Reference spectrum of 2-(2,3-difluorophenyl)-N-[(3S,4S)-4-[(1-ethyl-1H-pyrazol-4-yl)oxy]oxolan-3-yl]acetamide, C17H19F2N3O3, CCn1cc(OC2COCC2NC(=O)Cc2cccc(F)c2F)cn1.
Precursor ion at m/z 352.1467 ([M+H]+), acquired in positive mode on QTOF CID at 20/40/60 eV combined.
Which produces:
strong (>30%): 127.036 [C7H5F2+] 181.098 198.124 [C9H16N3O2+] 352.147 [C17H20F2N3O3+]
medium (5-30%): 113.071 [C5H9N2O+] 125.072 163.087 [C9H11N2O+] 172.057 [C8H8F2NO+] 334.138 [C17H18F2N3O2+]
weak (<5%): 97.040 [C4H5N2O+] 151.087 [C8H11N2O+] 153.067 153.103 154.099 180.114 224.089 [C12H12F2NO+]
Ion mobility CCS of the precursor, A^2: 173.2
